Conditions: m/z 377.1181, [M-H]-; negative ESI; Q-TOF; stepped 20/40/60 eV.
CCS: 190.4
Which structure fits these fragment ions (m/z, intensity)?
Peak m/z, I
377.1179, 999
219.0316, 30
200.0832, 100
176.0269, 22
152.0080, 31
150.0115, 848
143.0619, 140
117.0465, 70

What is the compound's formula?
C21H19ClN4O
Formula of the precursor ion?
C21H18ClN4O-
Major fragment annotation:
200.0832 C11H10N3O-, 150.0115 C8H5ClN-, 143.0619 C9H7N2-
Candidate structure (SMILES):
N#Cc1ccccc1N1CCCN(C(=O)c2cc3cc(Cl)ccc3[nH]2)CC1
